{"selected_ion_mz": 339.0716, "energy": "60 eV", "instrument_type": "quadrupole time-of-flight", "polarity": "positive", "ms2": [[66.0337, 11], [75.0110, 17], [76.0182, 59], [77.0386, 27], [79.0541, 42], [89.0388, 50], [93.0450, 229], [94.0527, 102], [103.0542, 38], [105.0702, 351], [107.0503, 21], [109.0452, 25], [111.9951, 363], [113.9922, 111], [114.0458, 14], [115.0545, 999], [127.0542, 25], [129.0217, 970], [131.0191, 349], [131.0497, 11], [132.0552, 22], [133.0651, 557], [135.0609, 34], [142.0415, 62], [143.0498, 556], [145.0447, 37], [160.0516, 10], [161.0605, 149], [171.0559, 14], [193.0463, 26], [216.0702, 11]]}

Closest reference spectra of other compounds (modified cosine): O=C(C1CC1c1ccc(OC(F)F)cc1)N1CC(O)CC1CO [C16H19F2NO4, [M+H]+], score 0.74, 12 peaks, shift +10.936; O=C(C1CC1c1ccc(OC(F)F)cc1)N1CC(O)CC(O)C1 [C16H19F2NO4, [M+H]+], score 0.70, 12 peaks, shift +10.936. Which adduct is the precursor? [M+H]+. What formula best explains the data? C16H13ClF2N2O2. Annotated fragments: 133.0651 C9H9O+, 129.0217 C5H6ClN2+, 115.0545 C9H7+, 111.9951 C5H3ClN+, 105.0702 C8H9+. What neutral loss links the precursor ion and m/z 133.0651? C7H5ClF2N2O. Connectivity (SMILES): c1(C2CC2C(=O)Nc2ncccc2Cl)ccc(OC(F)F)cc1. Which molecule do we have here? rac-(1R,2R)-N-(3-chloropyridin-2-yl)-2-[4-(difluoromethoxy)phenyl]cyclopropane-1-carboxamide.
